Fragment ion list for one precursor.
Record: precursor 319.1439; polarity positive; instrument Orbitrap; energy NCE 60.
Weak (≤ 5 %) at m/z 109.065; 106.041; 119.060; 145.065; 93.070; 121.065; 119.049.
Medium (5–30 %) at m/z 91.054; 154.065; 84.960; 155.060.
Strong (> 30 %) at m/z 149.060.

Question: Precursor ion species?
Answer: [M+H]+
Question: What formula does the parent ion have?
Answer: C20H19N2O2+
Question: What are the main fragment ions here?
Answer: 155.060 C10H7N2+, 154.065 C11H8N+, 149.060 C9H9O2+, 109.065 C7H9O+, 91.054 C7H7+
Question: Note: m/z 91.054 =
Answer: C7H7+
Question: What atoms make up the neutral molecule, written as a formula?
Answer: C20H18N2O2
Question: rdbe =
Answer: 13
Question: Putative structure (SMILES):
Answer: COc1cc(C)ccc1C(=O)NN=Cc1cccc2ccccc12
Question: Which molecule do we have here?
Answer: 2-methoxy-4-methyl-N'-(1-naphthylmethylene)benzohydrazide
